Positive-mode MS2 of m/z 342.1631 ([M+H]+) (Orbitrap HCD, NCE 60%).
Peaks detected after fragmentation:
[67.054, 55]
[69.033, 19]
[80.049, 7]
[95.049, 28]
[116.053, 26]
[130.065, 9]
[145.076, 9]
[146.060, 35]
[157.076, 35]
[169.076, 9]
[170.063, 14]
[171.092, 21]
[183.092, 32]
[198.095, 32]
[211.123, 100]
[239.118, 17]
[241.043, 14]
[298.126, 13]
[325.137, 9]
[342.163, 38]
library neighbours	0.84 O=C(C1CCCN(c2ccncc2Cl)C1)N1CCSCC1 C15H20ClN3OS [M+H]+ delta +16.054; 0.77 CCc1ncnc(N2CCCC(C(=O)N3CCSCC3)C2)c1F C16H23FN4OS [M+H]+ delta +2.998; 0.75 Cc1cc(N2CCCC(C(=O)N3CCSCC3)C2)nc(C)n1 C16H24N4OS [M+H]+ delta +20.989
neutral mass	341.1562
formula	C19H23N3OS
fragments	211.123 C14H15N2+; 198.095 C10H16NOS+; 183.092 C12H11N2+; 157.076 C10H9N2+; 67.054 C5H7+
